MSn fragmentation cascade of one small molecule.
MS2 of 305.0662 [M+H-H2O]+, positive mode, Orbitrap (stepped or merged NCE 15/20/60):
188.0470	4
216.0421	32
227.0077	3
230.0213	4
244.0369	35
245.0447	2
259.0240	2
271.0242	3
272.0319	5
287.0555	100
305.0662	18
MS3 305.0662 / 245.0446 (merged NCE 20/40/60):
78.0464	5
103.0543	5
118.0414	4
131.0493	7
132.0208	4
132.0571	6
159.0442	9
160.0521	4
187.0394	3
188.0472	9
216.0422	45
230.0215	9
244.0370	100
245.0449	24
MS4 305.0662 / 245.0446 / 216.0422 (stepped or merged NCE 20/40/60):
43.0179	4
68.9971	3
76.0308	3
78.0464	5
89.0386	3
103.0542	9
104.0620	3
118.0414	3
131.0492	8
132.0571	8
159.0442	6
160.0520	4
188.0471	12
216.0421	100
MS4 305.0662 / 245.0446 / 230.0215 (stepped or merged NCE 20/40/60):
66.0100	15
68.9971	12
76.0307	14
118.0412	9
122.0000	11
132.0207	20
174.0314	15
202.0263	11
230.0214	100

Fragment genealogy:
C15H13O7+, minus C2H4O2 gives C13H9O5+, minus CHO gives C12H8O4+
C15H13O7+, minus C2H4O2 gives C13H9O5+, minus CH3 gives C12H6O5+
Formula	C15H14O8
Class	Organoheterocyclic compounds > Benzopyrans > 1-benzopyrans
Smiles	COC(=O)c1c(O)c(O)cc2oc3c(c(=O)c12)COC(C)(O)C3
Name	methyl 3,7,8-trihydroxy-3-methyl-10-oxo-1,4-dihydropyrano[4,3-b]chromene-9-carboxylate
